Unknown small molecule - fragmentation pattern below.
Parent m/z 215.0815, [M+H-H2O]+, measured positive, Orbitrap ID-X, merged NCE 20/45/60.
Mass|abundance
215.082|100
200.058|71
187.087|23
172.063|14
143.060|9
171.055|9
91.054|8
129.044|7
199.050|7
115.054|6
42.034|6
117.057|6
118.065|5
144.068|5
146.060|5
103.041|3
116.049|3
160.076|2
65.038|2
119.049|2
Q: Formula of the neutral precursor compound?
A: C12H12N2O3
Q: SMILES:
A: Cn1cc(C(=O)O)c(-c2ccccc2OC)n1
